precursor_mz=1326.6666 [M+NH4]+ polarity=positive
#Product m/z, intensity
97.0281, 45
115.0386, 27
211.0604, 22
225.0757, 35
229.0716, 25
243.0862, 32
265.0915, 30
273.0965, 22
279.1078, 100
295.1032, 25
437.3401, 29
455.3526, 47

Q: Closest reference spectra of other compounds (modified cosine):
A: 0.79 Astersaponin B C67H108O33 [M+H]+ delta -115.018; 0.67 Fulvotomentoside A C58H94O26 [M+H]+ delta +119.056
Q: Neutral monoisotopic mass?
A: 1308.6350
Q: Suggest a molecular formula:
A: C62H100O29
Q: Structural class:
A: Terpene glycosides
Q: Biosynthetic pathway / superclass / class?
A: Terpenoids / Triterpenoids / Oleanane triterpenoids
Q: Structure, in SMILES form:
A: CC1OC(OC2C(OC(=O)C34CCC(C)(C)CC3C3=CCC5C6(C)CCC(OC7OC(COC8OCC(O)C(O)C8O)C(O)C(O)C7O)C(C)(C)C6CCC5(C)C3(C)CC4O)OCC(O)C2O)C(O)C(O)C1OC1OCC(O)C(OC2OCC(O)C(O)C2O)C1O
Q: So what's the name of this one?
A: Astersaponin F
Q: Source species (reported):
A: Aster tataricus
Q: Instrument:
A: Orbitrap ID-X
Q: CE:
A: NCE 20
